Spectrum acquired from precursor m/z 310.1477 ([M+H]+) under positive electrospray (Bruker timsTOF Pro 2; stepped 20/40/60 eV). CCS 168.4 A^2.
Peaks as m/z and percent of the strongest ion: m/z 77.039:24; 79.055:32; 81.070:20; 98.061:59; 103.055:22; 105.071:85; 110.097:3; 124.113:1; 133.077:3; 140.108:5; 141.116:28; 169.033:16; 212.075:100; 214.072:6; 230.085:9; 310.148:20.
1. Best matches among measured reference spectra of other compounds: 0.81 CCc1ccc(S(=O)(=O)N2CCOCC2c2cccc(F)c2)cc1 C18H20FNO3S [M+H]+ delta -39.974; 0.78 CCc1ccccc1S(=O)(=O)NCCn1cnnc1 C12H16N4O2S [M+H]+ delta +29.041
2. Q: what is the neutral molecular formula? C16H23NO3S
3. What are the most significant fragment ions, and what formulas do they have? 212.075 C10H14NO2S+, 141.116 C8H15NO+, 105.071 C8H9+, 98.061 C5H8NO+, 79.055 C6H7+
4. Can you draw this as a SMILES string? CCc1cccc(S(=O)(=O)N2CCOC3CCCCC32)c1
